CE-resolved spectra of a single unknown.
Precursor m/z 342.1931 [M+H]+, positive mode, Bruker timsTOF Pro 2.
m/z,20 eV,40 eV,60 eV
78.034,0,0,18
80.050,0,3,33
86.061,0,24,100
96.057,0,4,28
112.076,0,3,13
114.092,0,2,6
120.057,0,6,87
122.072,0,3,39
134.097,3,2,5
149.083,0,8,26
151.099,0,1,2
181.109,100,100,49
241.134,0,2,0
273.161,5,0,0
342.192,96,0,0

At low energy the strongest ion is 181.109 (C8H13N4O+), but at high energy 86.061 (C4H8NO+) outgrows it.
Which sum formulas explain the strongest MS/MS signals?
181.109 C8H13N4O+; 149.083 C7H9N4+; 122.072 C6H8N3+; 120.057 C6H6N3+; 112.076 C6H10NO+; 96.057 C4H6N3+; 86.061 C4H8NO+; 80.050 C5H6N+
Elemental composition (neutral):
C18H23N5O2
SMILES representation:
COC1CC(c2ncn[nH]2)N(CC(=O)N2CCc3ccccc3C2)C1
